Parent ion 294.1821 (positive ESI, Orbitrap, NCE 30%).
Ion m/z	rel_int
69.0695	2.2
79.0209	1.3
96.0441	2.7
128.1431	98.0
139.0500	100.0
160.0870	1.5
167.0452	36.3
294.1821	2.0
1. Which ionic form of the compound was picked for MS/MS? [M+H]+
2. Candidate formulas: C12H24FN3O4 (-0.9 ppm), C15H23N3O3 (+3.0 ppm), C13H25F2N3S (+3.7 ppm); 6 CHNOPSFCl formulas within 5 ppm
3. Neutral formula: C15H23N3O3
4. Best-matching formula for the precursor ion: C15H24N3O3+
5. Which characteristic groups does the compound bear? amide; pyrimidine
6. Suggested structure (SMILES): Cc1[nH]c(=O)[nH]c(=O)c1CC(=O)N1CC(C)CCCC1C
